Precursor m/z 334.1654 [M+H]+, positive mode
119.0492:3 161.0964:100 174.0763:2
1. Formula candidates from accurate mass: C9H25F2N7S2 (+0.1 ppm), C18H23NO5 (+1.5 ppm), C16H25F2NO2S (+2.2 ppm); 37 CHNOPSFCl formulas within 10 ppm
2. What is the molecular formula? C18H23NO5
3. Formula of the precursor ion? C18H24NO5+
4. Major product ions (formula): 161.0964 C11H13O+, 119.0492 C8H7O+
5. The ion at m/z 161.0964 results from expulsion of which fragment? C7H11NO4
6. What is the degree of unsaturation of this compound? 8
7. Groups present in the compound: amide, alcohol, benzene ring
8. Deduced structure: CC1(C)CC(NC(=O)C2=CC(O)C(O)C(O)C2)c2ccccc2O1
9. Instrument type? Bruker timsTOF Pro 2
10. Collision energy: 20 eV
11. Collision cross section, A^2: 267.1
